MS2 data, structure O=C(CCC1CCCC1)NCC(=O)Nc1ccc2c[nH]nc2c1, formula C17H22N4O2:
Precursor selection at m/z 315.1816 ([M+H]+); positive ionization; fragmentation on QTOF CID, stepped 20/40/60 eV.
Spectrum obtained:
134.072 999
191.093 121
79.055 70
107.061 64
154.123 54
107.086 52
125.096 50
Collision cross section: 189.1
